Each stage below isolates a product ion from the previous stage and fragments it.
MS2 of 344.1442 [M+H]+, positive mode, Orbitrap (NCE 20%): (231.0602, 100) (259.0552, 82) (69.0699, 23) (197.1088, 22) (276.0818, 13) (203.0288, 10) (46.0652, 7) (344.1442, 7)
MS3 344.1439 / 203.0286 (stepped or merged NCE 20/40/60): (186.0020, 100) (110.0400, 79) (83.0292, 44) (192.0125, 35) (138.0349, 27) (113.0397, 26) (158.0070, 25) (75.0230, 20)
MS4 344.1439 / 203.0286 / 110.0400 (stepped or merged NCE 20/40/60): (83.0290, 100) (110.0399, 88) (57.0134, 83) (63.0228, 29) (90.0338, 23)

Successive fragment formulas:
C15H23FN3O3S+, minus C8H15NO gives C7H8FN2O2S+, minus CH3NO2S gives C6H5FN+
- Which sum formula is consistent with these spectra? C15H22FN3O3S
- Identify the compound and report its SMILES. CC1CC(NS(=O)(=O)c2cc(F)ccc2NCC(=O)N(C)C)C1
